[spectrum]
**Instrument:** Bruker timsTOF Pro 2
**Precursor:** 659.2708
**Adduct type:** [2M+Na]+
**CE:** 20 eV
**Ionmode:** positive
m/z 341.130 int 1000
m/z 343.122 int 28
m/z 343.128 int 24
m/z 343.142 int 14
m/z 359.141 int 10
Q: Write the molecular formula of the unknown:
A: C17H22N2O2S
